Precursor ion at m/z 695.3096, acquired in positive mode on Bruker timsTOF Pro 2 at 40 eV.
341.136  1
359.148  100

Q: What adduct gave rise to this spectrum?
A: [2M+Na]+
Q: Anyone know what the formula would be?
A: C19H20N4O2
Q: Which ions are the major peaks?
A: 359.148 C19H20N4NaO2+
